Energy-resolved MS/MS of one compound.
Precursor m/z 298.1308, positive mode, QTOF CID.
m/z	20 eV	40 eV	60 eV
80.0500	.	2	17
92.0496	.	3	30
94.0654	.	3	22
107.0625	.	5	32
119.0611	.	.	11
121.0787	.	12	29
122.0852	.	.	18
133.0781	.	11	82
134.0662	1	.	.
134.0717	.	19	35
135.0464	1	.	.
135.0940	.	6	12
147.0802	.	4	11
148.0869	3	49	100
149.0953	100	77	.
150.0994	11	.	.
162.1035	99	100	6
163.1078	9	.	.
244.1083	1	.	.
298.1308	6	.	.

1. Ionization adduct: [M+H]+
2. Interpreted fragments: 162.1035 C9H12N3+, 148.0869 C8H10N3+, 135.0940 C8H11N2+, 134.0717 C7H8N3+, 133.0781 C8H9N2+, 122.0852 C7H10N2+, 121.0787 C7H9N2+, 119.0611 C7H7N2+
3. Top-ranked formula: C15H15N5O2
4. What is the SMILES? Cc1ncc2c(n1)CN(Cc1nnc(-c3ccco3)o1)CC2
